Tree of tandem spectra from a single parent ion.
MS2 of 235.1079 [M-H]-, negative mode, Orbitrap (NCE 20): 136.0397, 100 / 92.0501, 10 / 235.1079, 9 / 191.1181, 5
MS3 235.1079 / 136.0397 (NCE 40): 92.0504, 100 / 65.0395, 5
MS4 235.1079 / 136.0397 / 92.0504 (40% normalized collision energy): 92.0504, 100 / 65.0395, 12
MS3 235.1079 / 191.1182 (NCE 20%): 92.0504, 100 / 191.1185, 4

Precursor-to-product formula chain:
C12H15N2O3-, minus C5H9NO gives C7H6NO2-, minus CO2 gives C6H6N-
C12H15N2O3-, minus CO2 gives C11H15N2O-
Identify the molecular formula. C12H16N2O3. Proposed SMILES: O=C(Nc1cccc(C(=O)O)c1)NC(C)(C)C.
